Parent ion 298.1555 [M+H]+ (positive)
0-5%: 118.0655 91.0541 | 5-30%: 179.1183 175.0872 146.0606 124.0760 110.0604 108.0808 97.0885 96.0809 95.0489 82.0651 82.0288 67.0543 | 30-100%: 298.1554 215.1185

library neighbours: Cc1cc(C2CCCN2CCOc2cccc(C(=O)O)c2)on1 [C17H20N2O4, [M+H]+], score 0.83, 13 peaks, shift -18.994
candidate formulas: C17H19N3O2 (+1.7 ppm), C9H24ClN7S (-6.8 ppm), C12H25FNO4P (-7.7 ppm), C10H24FN5S2 (+8.4 ppm); 23 CHNOPSFCl formulas within 10 ppm
formula: C17H19N3O2
fragments: 215.1185 C13H15N2O+; 175.0872 C10H11N2O+; 97.0885 C6H11N+; 96.0809 C6H10N+; 82.0288 C4H4NO+
smiles: Cc1cc(C2CCCN2CCOc2cccc(C#N)c2)on1
name: 3-{2-[2-(3-methyl-1,2-oxazol-5-yl)pyrrolidin-1-yl]ethoxy}benzonitrile
instrument: Bruker timsTOF Pro 2
collision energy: 20/40/60 eV combined
ccs: 172.8
